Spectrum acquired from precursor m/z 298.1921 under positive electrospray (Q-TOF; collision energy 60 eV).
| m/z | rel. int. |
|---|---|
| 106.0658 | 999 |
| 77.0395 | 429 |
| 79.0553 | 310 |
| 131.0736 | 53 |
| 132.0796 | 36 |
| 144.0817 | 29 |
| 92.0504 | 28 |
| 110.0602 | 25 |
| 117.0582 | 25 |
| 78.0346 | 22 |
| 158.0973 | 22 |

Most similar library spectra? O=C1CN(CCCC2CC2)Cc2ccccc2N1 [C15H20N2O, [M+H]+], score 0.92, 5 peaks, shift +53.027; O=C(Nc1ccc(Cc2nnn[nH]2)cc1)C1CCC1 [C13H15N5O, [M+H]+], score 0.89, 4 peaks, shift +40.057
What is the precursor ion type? [M+H]+
Monoisotopic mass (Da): 297.1841
Elemental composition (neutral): C18H23N3O
Output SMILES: n1cc(C)ccc1CN1CCC(Oc2ncccc2C)CC1
